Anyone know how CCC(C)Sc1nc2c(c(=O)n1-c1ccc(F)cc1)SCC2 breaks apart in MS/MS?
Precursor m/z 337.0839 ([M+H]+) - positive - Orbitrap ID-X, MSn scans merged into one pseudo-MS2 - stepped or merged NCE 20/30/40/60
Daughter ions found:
<mz>281.021 337.083 169.973 100.021 247.034 141.978 154.012 128.016 131.994 98.006 84.003 165.004</mz>
<int>100.0 58.2 36.6 15.5 15.3 11.7 9.1 8.1 7.0 6.3 5.5 5.3</int>
<label>"C12H10FN2OS2+" "C16H18FN2OS2+" "C6H4NOS2+" "" "C12H8FN2OS+" "" "" "" "" "" "" ""</label>
